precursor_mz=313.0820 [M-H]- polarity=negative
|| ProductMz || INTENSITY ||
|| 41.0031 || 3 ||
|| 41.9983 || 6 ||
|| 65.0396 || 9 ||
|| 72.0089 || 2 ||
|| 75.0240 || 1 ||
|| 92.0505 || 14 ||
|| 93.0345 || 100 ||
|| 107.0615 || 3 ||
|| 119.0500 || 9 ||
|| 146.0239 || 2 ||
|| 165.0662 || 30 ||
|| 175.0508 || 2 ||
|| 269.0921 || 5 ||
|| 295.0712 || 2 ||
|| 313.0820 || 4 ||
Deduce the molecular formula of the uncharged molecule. C16H14N2O5
Parent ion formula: C16H13N2O5-
Which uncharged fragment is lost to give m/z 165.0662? C8H4O3
List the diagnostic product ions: 41.9983 = cyanate
Detected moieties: carboxylic acid; amide; benzene ring
Predicted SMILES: O=C(COc1ccccc1)NNC(=O)c1ccccc1C(=O)O
Instrument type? Orbitrap ID-X, MSn scans merged into one pseudo-MS2
Energy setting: stepped or merged NCE 20/30/40/60
